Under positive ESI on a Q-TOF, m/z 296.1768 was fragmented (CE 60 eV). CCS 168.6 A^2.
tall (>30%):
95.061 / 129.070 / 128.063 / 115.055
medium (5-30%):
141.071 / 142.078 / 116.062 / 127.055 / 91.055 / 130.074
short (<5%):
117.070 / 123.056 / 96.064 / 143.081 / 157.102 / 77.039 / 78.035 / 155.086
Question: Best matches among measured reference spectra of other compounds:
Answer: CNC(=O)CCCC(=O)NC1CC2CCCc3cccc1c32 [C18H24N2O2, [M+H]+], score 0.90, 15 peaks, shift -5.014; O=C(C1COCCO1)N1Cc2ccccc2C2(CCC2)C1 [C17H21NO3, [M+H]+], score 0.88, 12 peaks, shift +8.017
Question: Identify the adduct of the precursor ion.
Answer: [M+H]+
Question: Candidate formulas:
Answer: C8H22FN9S (-2.6 ppm), C18H21N3O (+3.6 ppm), C12H23F2N3O3 (-4.1 ppm), C13H21F4N3 (+8.0 ppm); 14 CHNOPSFCl formulas within 10 ppm
Question: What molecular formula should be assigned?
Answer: C18H21N3O
Question: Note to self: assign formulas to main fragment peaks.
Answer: 129.070 C10H9+; 128.063 C10H8+; 95.061 C5H7N2+
Question: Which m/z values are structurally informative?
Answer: 91.055 = benzyl/tropylium
Question: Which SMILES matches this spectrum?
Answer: Cc1cc(CC(=O)NCC2CC23CCc2ccccc23)n[nH]1
